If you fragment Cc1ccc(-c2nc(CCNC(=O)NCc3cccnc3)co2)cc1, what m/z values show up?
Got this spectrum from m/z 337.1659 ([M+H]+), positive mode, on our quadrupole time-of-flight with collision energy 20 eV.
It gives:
<109.076, 18>
<174.092, 21>
<186.092, 16>
<203.119, 39>
<229.098, 100>
<337.166, 12>
CCS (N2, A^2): 177.9
